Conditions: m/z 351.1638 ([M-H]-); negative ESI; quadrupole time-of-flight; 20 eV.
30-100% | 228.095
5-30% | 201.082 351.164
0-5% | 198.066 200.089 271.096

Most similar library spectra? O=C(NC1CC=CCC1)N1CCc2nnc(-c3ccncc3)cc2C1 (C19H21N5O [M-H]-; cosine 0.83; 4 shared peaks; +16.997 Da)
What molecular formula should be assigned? C20H21FN4O
Report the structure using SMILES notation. O=C(NC1CC=CCC1)N1CCc2nnc(-c3cccc(F)c3)cc2C1
Can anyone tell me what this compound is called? N-(cyclohex-3-en-1-yl)-3-(3-fluorophenyl)-5H,6H,7H,8H-pyrido[4,3-c]pyridazine-6-carboxamide
